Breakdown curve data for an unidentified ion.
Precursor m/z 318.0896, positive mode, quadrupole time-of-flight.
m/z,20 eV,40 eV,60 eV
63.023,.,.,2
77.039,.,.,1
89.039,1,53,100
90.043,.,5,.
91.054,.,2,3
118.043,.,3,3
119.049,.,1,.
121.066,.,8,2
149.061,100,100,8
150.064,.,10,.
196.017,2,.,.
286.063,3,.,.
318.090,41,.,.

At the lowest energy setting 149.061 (C9H9O2+) is the base peak; at the highest, 89.039 (C7H5+) is.
ADDUCT	[M+H]+
FRAGMENTS	149.061 C9H9O2+, 89.039 C7H5+
FORMULA	C17H16ClNO3
SMILES	c1(COC)ccc(C(=O)N2CCOc3c(Cl)cccc32)cc1
